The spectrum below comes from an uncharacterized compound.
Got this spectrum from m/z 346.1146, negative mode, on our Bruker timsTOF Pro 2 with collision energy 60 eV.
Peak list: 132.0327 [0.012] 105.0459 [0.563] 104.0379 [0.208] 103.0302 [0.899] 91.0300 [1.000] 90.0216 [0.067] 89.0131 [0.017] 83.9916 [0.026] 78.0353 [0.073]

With [M-H]- as the ion type, we get M = 346.1146 + 1.0073 = 347.1219.
Got 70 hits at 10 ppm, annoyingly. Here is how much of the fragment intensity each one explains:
C16H18FN5OS +0.8 ppm, 100%
C19H17N5S +4.1 ppm, 100%
C16H21N5S2 -5.7 ppm, 100%
Fragment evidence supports C16H18FN5OS and C19H17N5S equally; accepted formula C16H18FN5OS at +0.8 ppm with RDBE 10.
Proposed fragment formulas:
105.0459 C6H5N2-, loss of C10H12FN3OS
103.0302 C6H3N2-, loss of C10H14FN3OS
91.0300 C5H3N2-, loss of C11H14FN3OS
78.0353 C5H4N-, loss of C11H13FN4OS
Substructure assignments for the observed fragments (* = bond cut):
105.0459 *c1cc(C#N)cn1C
103.0302 *c1cc(C#N)cn1C
91.0300 *c1cc(C#N)cn1*
78.0353 *c1cc(*)n(C)c1
Pretty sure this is Cn1cc(C#N)cc1C(=O)NCC1CC(F)CN1Cc1nccs1 - formula checks out as C16H18FN5OS.
